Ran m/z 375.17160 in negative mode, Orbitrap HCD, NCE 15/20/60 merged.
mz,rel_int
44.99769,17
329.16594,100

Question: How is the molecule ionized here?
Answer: [M+HCOO]-
Question: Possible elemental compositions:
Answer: C22H22N2O (+0.6 ppm), C11H27FN4O4S (-0.9 ppm), C14H23F5N2O (+1.0 ppm), C12H28F2N4S2 (+3.2 ppm), C13H28ClFN2O4 (+3.7 ppm); 18 CHNOPSFCl formulas within 5 ppm
Question: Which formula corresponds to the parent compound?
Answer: C22H22N2O
Question: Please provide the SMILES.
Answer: CCC(C(=O)Nc1ccc(Cc2ccncc2)cc1)c1ccccc1
